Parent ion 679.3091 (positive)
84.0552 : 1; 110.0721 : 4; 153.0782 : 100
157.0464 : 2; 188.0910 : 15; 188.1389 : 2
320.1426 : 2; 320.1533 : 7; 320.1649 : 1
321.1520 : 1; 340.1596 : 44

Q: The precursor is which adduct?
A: [2M+H]+
Q: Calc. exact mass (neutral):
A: 339.1507
Q: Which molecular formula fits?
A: C15H19F2N5O2
Q: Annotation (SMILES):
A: c1(CN(C)C(=O)NC(C)c2nncn2C)cccc(OC(F)F)c1
Q: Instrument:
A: Bruker timsTOF Pro 2
Q: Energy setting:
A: 40 eV
Q: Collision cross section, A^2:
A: 235.2
